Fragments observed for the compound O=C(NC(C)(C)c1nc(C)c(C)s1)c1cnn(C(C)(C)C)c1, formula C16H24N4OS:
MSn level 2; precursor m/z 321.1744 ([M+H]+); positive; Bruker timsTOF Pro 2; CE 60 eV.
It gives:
154.0689 / 100 (C8H12NS+)
138.0377 / 2 (C7H8NS+)
126.0375 / 5
114.0377 / 17 (C5H8NS+)
95.0243 / 28 (C4H3N2O+)
87.0269 / 31
85.0110 / 3
CCS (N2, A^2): 183.2
